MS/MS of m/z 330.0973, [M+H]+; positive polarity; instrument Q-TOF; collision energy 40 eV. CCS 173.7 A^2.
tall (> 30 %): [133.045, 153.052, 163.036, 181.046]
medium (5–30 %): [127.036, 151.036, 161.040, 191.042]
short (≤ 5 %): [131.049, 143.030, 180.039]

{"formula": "C15H17F2NO3S", "smiles": "CC1(NC(=O)C2CC2c2cccc(F)c2F)CCS(=O)(=O)C1"}
